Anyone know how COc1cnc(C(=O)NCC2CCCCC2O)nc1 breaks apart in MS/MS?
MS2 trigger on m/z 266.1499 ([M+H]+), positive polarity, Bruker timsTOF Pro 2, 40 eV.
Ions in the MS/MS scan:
m=109.040;h=100
m=137.035;h=49
m=95.086;h=17
m=82.029;h=6
m=67.054;h=5
m=154.062;h=4
m=93.070;h=4
m=127.051;h=3
CCS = 159.2
